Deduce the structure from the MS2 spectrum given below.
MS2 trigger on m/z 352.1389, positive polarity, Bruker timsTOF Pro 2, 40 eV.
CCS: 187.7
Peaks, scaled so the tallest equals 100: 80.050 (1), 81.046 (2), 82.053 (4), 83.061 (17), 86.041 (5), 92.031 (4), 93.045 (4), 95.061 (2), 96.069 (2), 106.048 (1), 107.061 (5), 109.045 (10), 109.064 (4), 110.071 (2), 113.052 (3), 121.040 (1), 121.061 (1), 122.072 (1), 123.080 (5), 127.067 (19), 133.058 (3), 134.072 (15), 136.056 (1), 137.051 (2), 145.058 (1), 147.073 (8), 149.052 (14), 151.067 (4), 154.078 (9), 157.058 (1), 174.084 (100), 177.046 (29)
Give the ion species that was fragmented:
[M+H]+
Which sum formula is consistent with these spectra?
C16H16F3N5O
Enter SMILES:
Cc1ccc(-c2noc(C(C)Nc3cnn(CC(F)F)c3)n2)cc1F
